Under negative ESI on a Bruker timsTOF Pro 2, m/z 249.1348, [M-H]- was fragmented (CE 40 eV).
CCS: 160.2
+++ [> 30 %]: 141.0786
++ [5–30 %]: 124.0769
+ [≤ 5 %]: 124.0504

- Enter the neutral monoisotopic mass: 250.1430
- Candidate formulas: C7H19ClN8 (-0.2 ppm), C12H18N4O2 (-3.6 ppm), C8H14N10 (+7.1 ppm); 8 CHNOPSFCl formulas within 10 ppm
- Top-ranked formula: C12H18N4O2
- Fragment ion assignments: 141.0786 C5H9N4O-, 124.0769 C7H10NO-, 124.0504 C5H6N3O-
- Detected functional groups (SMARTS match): amide
- SMILES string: CC1CC2(C(=O)NCCCc3nc(=O)[nH][nH]3)CC12
